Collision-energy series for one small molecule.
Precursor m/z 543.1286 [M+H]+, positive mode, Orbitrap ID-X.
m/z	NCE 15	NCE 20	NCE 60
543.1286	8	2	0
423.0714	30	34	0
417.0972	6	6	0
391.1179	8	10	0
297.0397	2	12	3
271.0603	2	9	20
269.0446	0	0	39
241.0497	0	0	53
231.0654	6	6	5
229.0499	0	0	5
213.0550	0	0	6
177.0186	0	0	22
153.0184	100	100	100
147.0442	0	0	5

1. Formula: C30H22O10
2. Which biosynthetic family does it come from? Shikimates and Phenylpropanoids; Flavonoids; Flavanones
3. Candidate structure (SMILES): O=C1CC(c2ccc(O)cc2)Oc2c1c(O)cc(O)c2C1C(=O)c2c(O)cc(O)cc2OC1c1ccc(O)cc1
4. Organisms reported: Garcinia multiflora, Garcinia kola, Garcinia dulcis and others
